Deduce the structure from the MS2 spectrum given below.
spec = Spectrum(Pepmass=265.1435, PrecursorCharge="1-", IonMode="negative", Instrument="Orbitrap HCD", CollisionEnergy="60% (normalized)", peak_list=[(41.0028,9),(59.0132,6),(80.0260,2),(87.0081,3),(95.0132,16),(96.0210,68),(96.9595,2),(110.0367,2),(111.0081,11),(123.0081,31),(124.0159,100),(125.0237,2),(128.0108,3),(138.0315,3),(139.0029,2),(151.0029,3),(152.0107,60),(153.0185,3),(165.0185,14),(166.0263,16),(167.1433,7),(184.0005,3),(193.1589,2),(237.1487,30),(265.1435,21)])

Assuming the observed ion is [M-H]-, M is 265.1435 + 1.0073 = 266.1508 Da.
Considering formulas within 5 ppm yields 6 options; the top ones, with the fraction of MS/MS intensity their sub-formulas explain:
C9H23N4O3P 0.0 ppm, 22%
C8H19FN6O3 +1.9 ppm, 48%
C13H24F2OS -3.1 ppm, 76%
C15H22O4 -3.9 ppm, 99%
The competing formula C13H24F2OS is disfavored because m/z 96.0210, explained by C15H22O4 as C5H4O2-, is not a subformula ion of it.
C15H22O4 was retained as the molecular formula: -3.9 ppm, RDBE 5, best fragment agreement.
With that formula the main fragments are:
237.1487 C14H21O3-, loss of carbon monoxide (CO)
166.0263 C8H6O4-, loss of C7H15
152.0107 C7H4O4-, loss of C8H17
124.0159 C6H4O3-, loss of C9H17O
123.0081 C6H3O3-, loss of C9H18O
96.0210 C5H4O2-, loss of C10H17O2
95.0132 C5H3O2-, loss of C10H18O2
Everything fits Homoembelin, C15H22O4, SMILES CCCCCCCCCC1=C(O)C(=O)C=C(O)C1=O.
